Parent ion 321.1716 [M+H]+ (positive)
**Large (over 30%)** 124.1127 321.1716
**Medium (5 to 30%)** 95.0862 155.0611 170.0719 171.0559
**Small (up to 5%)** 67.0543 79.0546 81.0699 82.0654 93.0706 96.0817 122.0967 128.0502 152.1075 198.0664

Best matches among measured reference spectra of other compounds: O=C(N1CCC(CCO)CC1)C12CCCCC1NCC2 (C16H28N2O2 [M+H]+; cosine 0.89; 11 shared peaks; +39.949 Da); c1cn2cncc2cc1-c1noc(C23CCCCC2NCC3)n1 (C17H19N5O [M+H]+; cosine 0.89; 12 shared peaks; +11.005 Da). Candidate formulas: C16H29FOS2 (-0.2 ppm), C19H20N4O (+1.9 ppm), C11H24F4N4S (-4.6 ppm), C13H22F2N4O3 (-5.2 ppm); 30 CHNOPSFCl formulas within 10 ppm. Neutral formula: C19H20N4O. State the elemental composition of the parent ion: C19H21N4O+. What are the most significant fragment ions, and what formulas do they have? 170.0719 C10H8N3+; 124.1127 C8H14N+; 122.0967 C8H12N+; 95.0862 C7H11+; 82.0654 C5H8N+. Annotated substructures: secondary amine, benzene ring, pyridine, pyrrolidine. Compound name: rac-5-{5-[(3aR,7aS)-octahydro-1H-indol-3a-yl]-1,2,4-oxadiazol-3-yl}quinoline. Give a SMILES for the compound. c1cc(-c2noc(C34CCCCC3NCC4)n2)c2cccnc2c1. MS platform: Bruker timsTOF Pro 2. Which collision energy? 20/40/60 eV combined. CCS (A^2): 183.9.
